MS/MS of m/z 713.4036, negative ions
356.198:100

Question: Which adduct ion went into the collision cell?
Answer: [2M-H]-
Question: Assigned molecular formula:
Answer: C20H27N3O3
Question: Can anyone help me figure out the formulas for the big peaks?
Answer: 356.198 C20H26N3O3-
Question: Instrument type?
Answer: Bruker timsTOF Pro 2
Question: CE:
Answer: 40 eV
Question: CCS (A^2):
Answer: 263.1
